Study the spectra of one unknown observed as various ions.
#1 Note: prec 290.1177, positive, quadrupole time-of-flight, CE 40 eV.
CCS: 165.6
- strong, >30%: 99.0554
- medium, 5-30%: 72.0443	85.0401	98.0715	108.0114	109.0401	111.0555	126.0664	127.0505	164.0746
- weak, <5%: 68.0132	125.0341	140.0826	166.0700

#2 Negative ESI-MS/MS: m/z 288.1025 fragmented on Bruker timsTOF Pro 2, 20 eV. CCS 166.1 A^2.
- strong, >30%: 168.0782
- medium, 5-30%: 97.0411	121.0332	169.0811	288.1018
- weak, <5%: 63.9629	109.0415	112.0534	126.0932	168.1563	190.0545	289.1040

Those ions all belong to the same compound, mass 289.1104 from 290.1177 as [M+H]+; 289.1098 from 288.1025 as [M-H]-.
1. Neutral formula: C11H19N3O4S
2. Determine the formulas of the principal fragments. from the [M-H]- precursor, 190.0545 C7H12NO3S-, 168.0782 C7H10N3O2-, 121.0332 C4H9O2S-, 97.0411 C4H5N2O-
3. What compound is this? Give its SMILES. CCCCS(=O)(=O)N(C)CC(=O)Nc1cc(C)on1
